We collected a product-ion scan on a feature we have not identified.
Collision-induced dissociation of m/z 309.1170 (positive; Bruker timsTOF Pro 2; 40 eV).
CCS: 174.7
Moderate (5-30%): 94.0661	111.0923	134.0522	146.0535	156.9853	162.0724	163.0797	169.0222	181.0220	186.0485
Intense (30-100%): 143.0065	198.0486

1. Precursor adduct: [M+H]+
2. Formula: C16H18ClFN2O
3. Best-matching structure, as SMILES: C(C#N)C1(CNC2CCOC2c2ccc(Cl)c(F)c2)CC1
